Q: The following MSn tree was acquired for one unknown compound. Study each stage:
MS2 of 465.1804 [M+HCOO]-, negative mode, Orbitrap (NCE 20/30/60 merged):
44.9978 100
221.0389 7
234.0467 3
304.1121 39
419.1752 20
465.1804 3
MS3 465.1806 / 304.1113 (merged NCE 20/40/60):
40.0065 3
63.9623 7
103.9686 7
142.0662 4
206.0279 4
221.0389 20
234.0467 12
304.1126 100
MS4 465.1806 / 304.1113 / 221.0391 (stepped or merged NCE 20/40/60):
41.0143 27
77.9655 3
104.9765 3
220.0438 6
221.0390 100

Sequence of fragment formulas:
C21H29N4O6S-, minus C6H11NO4 gives C15H18N3O2S-, minus C5H9N gives C10H9N2O2S-
{"formula": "C20H28N4O4S", "smiles": "C(=O)(NCCCOC)NC1CCN(C2=NS(=O)(=O)C(c3ccccc3)=C2C)CC1", "name": "1-(3-METHOXYPROPYL)-3-[1-(4-METHYL-1,1-DIOXIDO-5-PHENYL-3-ISOTHIAZOLYL)-4-PIPERIDINYL]UREA"}
